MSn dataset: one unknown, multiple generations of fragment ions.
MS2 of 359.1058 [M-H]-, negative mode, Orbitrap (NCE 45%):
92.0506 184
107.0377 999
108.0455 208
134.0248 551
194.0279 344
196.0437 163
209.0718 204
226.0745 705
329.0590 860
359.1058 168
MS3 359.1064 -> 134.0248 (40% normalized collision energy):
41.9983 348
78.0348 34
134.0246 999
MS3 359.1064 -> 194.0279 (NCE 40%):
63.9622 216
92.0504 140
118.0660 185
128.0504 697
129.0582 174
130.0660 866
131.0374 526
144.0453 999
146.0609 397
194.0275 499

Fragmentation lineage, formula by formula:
C18H19N2O4S- -(C11H15NO2S)-> C7H4NO2-
C18H19N2O4S- -(C9H11NO2)-> C9H8NO2S-
- Which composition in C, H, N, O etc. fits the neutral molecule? C18H20N2O4S
- Compound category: Benzenoids > Benzene and substituted derivatives > Anilides
- Top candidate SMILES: CCOc1ccccc1NC(=O)c1ccccc1NS(=O)(=O)C1CC1
